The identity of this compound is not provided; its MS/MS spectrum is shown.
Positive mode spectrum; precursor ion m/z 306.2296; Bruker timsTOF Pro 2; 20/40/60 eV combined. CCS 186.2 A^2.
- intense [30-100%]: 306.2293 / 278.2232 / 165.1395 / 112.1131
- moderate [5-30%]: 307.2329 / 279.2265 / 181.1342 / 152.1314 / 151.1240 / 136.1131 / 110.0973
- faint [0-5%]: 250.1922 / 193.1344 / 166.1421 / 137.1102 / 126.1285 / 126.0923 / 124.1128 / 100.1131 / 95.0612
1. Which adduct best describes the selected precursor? [M+H]+
2. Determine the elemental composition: C16H27N5O
3. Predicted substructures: amide, tertiary amine, piperidine
4. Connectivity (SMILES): C(c1cn(CC(=O)NCC2CCC2)nn1)N1CCC(C)CC1
